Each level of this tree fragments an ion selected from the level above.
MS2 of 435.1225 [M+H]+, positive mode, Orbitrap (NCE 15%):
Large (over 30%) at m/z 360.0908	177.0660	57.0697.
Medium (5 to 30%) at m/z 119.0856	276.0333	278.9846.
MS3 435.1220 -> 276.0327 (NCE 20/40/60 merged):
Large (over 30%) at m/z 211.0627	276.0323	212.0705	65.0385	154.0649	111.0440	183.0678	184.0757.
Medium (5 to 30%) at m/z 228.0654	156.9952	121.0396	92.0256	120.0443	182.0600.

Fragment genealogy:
C20H23N2O7S+ -(C7H13NO3)-> C13H10NO4S+
FORMULA: C20H22N2O7S
SMILES: CC(C)(C)C(=O)Oc1ccc(S(=O)(=O)Nc2ccccc2C(=O)NCC(=O)O)cc1
NAME: Sivelestat
